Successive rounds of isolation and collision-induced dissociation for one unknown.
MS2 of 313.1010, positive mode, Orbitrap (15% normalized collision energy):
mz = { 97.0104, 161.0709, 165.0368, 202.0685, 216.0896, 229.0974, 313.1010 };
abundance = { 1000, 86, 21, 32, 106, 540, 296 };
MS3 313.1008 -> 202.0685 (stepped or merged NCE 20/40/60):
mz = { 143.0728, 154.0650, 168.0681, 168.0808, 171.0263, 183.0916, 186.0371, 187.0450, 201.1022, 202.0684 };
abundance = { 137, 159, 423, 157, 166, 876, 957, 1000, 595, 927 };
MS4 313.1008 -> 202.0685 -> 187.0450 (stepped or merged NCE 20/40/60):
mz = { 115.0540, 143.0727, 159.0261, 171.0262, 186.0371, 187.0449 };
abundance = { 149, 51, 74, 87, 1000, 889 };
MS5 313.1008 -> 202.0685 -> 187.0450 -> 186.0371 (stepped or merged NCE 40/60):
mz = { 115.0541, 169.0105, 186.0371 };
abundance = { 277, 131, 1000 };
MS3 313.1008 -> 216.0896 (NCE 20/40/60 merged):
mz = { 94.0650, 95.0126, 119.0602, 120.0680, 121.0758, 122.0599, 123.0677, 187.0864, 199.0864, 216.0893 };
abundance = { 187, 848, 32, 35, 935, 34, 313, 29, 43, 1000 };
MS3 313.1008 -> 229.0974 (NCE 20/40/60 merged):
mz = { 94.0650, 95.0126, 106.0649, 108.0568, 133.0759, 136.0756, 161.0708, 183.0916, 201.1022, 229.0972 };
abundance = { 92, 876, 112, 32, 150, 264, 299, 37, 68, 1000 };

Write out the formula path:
C17H17N2O2S+ -(C5H5NO2)-> C12H12NS+ -(CH3)-> C11H9NS+ -(H)-> C11H8NS+
C17H17N2O2S+ -(C5H5S)-> C12H12N2O2+
C17H17N2O2S+ -(C4H4S)-> C13H13N2O2+
Q: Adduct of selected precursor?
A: [M+H]+
Q: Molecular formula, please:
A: C17H16N2O2S
Q: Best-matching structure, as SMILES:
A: Cc1cc(NCc2cccs2)ccc1NC(=O)c1ccco1
